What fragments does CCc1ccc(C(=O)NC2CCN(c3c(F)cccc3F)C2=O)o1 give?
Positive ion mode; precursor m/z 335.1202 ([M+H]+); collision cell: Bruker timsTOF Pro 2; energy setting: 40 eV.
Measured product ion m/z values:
	MZ=123.0446|INT=100 C7H7O2+
	MZ=196.0578|INT=22 C10H8F2NO+
	MZ=142.0471|INT=15 C7H6F2N+
	MZ=140.0313|INT=13 C7H4F2N+
	MZ=168.0628|INT=9 C9H8F2N+
	MZ=122.0609|INT=4
Collision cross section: 176.5
